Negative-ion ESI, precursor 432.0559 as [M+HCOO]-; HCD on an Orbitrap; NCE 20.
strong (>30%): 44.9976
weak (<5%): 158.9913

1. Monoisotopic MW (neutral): 387.0577
2. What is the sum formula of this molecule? C19H14FNO5S
3. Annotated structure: O=C(c1cc(=O)c2ccccc2o1)N1CC(S(=O)(=O)c2ccc(F)cc2)C1
